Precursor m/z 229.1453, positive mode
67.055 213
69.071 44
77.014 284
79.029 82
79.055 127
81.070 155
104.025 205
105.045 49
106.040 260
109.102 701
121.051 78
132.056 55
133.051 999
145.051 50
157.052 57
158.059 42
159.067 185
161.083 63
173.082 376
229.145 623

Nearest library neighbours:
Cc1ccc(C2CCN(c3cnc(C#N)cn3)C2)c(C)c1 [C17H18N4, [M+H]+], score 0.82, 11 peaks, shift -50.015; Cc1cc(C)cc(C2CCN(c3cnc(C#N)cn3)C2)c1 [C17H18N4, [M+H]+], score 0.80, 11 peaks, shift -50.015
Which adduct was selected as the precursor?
[M+H-H2O]+
MONOISOTOPIC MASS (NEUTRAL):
246.1481
Molecular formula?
C13H18N4O
Total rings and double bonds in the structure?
7
Please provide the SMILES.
CC(C)C(O)C1(CNc2cnc(C#N)cn2)CC1
Which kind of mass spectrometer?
Bruker timsTOF Pro 2
Energy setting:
stepped 20/40/60 eV
CCS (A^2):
155.0
